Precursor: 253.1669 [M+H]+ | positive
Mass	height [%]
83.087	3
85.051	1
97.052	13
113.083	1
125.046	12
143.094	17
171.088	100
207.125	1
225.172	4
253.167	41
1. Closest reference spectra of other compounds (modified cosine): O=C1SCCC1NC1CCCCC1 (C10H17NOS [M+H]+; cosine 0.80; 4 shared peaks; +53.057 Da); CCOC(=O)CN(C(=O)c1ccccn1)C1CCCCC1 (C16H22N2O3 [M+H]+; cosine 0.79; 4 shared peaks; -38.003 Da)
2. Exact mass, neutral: 252.1586
3. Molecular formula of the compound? C12H20N4O2
4. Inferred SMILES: CCOCC(=O)Nc1ncn(C2CCCCC2)n1
5. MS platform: Bruker timsTOF Pro 2
6. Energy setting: 20 eV
